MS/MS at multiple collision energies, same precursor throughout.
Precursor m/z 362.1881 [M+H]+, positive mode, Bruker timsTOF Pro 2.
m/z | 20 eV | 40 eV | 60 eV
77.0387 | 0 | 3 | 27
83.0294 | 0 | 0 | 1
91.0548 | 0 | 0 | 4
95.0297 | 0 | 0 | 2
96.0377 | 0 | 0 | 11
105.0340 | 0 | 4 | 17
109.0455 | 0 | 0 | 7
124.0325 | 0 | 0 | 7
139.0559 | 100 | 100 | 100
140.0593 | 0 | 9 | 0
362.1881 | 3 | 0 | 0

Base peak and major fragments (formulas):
139.0559 C8H8FO+, 105.0340 C7H5O+, 96.0377 C6H5F+, 77.0387 C6H5+
Which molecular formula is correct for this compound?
C19H24FN3O3
In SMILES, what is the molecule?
CCc1noc(C)c1C(=O)N1CCN(Cc2ccc(OC)c(F)c2)CC1
What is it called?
1-(3-ethyl-5-methyl-1,2-oxazole-4-carbonyl)-4-[(3-fluoro-4-methoxyphenyl)methyl]piperazine
